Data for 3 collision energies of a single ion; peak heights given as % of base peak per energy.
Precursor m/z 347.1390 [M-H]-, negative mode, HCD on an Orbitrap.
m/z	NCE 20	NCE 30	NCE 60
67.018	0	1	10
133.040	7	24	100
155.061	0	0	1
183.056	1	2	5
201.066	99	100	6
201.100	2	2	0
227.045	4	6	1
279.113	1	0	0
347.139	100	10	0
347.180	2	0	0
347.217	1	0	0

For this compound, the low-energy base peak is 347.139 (C21H19N2O3-) and the high-energy base peak is 133.040 (C7H5N2O-).
1. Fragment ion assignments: 201.066 C11H9N2O2-, 133.040 C7H5N2O-, 67.018 C4H3O-
2. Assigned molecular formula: C21H20N2O3
3. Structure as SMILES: CCC(C(=O)Nc1ccccc1NC(=O)c1ccco1)c1ccccc1
